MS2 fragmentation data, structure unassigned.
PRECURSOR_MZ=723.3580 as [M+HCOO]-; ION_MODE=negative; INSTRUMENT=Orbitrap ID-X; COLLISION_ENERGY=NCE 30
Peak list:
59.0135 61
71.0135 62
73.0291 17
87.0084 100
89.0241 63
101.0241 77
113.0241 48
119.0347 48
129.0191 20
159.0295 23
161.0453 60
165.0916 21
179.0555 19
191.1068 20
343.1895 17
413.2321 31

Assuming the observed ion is [M+HCOO]-, M is 723.3580 - 44.9982 = 678.3598 Da.
Candidates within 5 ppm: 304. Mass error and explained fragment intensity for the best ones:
C33H54N6O5S2 +0.1 ppm, 100%
C33H46N10O6 -0.6 ppm, 100%
C36H54O12 -2.6 ppm, 100%
Tie-break: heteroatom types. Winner C36H54O12 (-2.6 ppm, RDBE 10); runner-up C33H46N10O6 needs more element kinds.
Explaining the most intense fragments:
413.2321 C25H33O5-, loss of C12H22O9
161.0453 C6H9O5-, loss of C31H46O9
119.0347 C4H7O4-, loss of C33H48O10
113.0241 C5H5O3-, loss of C32H50O11; hexuronic-acid or hexose ring fragment
101.0241 C4H5O3-, loss of C33H50O11
89.0241 C3H5O3-, loss of C34H50O11
87.0084 C3H3O3-, loss of C34H52O11
71.0135 C3H3O2-, loss of C34H52O12
59.0135 C2H3O2-, loss of C35H52O12; acetate or sugar cross-ring ion
Structural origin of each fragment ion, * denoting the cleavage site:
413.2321 *C(=O)C(C)(O)C1C(O)CC2(C)C3CC=C4C(CC(*)C(=O)C4(C)C)C3(C)C(=O)CC12C
161.0453 *C1OC(CO)C(O)C(O)C1O
119.0347 *OC(CO)C(O)C(*)O
101.0241 *C(O)C(O)C(*)CO
Result: arvenin III | C36H54O12 | CC12CC(=O)C3(C)C4CC(OC5OC(CO)C(O)C(O)C5O)C(=O)C(C)(C)C4=CCC3C1(C)CC(O)C2C(C)(O)C(=O)C=CC(C)(C)O
Caveat: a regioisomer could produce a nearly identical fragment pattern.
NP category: Terpenoids / Triterpenoids
